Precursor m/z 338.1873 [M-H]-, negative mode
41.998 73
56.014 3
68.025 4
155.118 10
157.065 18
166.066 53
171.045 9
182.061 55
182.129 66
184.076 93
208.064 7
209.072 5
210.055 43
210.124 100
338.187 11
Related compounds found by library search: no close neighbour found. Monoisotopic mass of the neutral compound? 339.1947. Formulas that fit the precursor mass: C20H25N3O2 (-0.3 ppm), C11H27FN7O2P (-0.6 ppm), C17H29ClF3N (+1.5 ppm), C13H22FN9O (+4.3 ppm); 13 CHNOPSFCl formulas within 5 ppm. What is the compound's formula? C20H25N3O2. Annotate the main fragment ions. 210.124 C10H16N3O2-; 210.055 C13H8NO2-; 184.076 C12H10NO-; 182.129 C9H16N3O-; 182.061 C12H8NO-; 166.066 C12H8N-; 157.065 C11H9O-; 41.998 CNO-. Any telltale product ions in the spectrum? 41.998 = cyanate. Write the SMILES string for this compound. CN1CCC(CNC(=O)CNC(=O)c2ccc3ccccc3c2)CC1. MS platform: Orbitrap ID-X. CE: 45% (normalized).
